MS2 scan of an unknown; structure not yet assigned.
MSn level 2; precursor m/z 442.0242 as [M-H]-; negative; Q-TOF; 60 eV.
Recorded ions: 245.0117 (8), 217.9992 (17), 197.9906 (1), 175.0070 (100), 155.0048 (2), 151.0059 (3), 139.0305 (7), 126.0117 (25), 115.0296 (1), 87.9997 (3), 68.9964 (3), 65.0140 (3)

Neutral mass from [M-H]-: 442.0242 + 1.0073 = 443.0315 Da.
Taking C18H13ClF3N3O3S from the 338 candidates at 10 ppm (-0.8 ppm error, RDBE 12).
With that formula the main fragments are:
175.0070 C9H4ClN2-, loss of C9H8F3NO3S
139.0305 C9H3N2-, loss of C9H9ClF3NO3S
68.9964 CF3-, loss of C17H12ClN3O3S
Verdict: 1-(4-chlorophenyl)-N-(4-methanesulfonylphenyl)-5-(trifluoromethyl)-1H-pyrazole-4-carboxamide, formula C18H13ClF3N3O3S, SMILES c1cc(-n2ncc(C(=O)Nc3ccc(S(C)(=O)=O)cc3)c2C(F)(F)F)ccc1Cl.
Alternative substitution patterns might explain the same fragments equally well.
